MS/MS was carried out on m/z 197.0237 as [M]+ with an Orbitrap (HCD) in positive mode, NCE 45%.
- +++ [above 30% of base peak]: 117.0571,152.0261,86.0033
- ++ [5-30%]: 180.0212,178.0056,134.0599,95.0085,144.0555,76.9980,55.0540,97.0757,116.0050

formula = C9H8ClNO2
groups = carboxylic acid, aniline nitrogen, benzene ring, aryl chloride
smiles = O=C(O)c1cc2c(cc1Cl)NCC2
